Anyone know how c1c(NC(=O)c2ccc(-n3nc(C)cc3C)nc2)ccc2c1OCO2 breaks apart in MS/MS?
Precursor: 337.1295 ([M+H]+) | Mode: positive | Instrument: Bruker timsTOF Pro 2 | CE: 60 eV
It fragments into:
S, >30%: m/z 95.0611 [C5H7N2+]; 96.0688 [C5H8N2+]; 130.0662; 131.0616; 132.0687; 136.0402 [C7H6NO2+]; 155.0611 [C10H7N2+]; 173.0954
M, 5-30%: m/z 78.0343 [C5H4N+]; 128.0507; 145.0768; 172.0880 [C10H10N3+]
